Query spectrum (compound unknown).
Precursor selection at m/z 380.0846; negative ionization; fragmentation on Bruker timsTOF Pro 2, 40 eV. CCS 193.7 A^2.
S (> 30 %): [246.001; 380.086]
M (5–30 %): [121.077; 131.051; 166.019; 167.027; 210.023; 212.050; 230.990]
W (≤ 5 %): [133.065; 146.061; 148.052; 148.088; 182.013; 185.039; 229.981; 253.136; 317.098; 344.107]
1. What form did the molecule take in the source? [M-H]-
2. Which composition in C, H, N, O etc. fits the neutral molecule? C17H20ClN3O3S
3. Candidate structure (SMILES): c1c(S(=O)(=O)NCC2CCn3ccnc3C2)cc2c(c1Cl)OC(C)C2
